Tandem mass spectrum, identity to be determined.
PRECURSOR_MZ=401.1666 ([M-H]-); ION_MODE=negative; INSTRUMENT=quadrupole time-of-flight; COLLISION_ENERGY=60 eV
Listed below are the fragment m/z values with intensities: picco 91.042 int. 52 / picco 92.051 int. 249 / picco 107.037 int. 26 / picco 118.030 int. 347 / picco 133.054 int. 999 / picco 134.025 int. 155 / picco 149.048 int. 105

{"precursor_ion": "C20H25N4O3S-", "fragments": "118.030 C7H4NO-, 92.051 C6H6N-, 91.042 C6H5N-", "formula": "C20H26N4O3S", "smiles": "CC(=O)Nc1ccc(S(=O)(=O)NCCN2CCN(c3ccccc3)CC2)cc1", "name": "N-(4-{[2-(4-phenylpiperazin-1-yl)ethyl]sulfamoyl}phenyl)acetamide"}
